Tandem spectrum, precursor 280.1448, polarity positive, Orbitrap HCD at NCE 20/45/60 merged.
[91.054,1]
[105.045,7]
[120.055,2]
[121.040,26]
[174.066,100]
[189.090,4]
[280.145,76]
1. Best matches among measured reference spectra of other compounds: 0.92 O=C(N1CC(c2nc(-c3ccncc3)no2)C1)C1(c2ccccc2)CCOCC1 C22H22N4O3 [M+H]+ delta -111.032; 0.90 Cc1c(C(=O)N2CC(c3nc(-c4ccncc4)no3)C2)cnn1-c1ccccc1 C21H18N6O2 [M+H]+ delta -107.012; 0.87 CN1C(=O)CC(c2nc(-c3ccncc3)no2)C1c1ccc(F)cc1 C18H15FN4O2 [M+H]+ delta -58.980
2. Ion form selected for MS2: [M+H]+
3. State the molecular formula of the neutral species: C17H17N3O
4. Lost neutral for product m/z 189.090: C7H7
5. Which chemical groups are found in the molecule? benzene ring, pyridine
6. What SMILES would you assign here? n1cccc(-c2noc(C(CC)Cc3ccccc3)n2)c1
